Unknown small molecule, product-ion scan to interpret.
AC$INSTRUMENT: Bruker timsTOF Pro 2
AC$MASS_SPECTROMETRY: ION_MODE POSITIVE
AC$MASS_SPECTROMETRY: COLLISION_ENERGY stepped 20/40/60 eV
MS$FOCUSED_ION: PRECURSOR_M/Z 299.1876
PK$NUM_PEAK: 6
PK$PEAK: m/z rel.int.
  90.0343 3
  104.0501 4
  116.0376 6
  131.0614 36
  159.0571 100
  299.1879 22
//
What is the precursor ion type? [M+H]+
Neutral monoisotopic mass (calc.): 298.1794
Formula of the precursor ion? C17H23N4O+
For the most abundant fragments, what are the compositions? 159.0571 C9H7N2O+, 131.0614 C8H7N2+, 116.0376 C7H4N2+
What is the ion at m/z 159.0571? C9H7N2O+
Name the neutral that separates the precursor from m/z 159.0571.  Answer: C8H16N2
Which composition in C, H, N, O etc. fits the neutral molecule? C17H22N4O
What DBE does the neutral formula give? 9
Present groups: amide, tertiary amine, benzene ring, piperidine, piperazine, imidazole
Inferred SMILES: c1c(C(=O)N2CCN3CCCCC3C2)ccc2c1ncn2C
